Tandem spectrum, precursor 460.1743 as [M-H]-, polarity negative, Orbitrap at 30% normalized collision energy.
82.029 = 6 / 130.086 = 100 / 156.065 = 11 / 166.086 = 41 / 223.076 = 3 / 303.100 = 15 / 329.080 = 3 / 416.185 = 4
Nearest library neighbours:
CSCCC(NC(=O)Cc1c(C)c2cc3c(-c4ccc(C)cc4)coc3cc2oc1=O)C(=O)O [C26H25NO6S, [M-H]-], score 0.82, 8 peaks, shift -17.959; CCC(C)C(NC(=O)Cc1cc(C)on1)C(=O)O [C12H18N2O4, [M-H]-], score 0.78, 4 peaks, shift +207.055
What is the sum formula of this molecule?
C27H27NO6
functional_groups:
carboxylic acid; amide; benzene ring; furan
Common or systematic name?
EiM07-29288
Candidate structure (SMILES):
Cc1oc2cc3oc(=O)c(CC(=O)NC(CC(C)C)C(=O)O)c(C)c3cc2c1-c1ccccc1
